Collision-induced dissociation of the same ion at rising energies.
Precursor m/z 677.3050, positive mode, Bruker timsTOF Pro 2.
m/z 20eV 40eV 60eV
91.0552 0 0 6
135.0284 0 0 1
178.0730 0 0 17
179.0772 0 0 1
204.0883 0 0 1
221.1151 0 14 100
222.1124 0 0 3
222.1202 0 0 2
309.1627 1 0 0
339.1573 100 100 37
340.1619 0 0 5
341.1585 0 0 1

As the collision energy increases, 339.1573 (C17H19N6O2+) gives way to 221.1151 (C9H13N6O+) as the dominant ion.
So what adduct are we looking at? [2M+H]+. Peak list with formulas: 339.1573 C17H19N6O2+; 221.1151 C9H13N6O+; 178.0730 C7H8N5O+. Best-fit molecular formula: C17H18N6O2. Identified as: 6-[4-(2-phenylacetyl)piperazin-1-yl]-1H,4H,7H-pyrazolo[3,4-d]pyrimidin-4-one. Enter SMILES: O=C(Cc1ccccc1)N1CCN(c2nc(=O)c3cn[nH]c3[nH]2)CC1.
